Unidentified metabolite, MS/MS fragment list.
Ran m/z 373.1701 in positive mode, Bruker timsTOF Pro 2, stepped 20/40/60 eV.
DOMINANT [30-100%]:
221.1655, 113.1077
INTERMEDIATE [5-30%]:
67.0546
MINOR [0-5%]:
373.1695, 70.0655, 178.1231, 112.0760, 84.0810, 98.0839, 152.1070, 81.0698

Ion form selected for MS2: [M+H]+. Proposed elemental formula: C19H24N4O2S. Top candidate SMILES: CC(c1nc(-c2cccs2)no1)N1CCN(C(=O)CC2C=CCC2)CC1.
